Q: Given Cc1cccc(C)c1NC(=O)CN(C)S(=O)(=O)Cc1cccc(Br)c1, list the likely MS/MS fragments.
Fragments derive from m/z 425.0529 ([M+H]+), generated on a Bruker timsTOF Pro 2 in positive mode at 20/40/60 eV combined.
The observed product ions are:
89.039	74	C7H5+
90.046	162	C7H6+
120.081	40	C8H10N+
134.097	68	C9H12N+
168.965	999	C7H6Br+
179.086	37
191.118	116	C11H15N2O+
212.008	282
239.085	140	C11H15N2O2S+
290.054	106
361.091	145
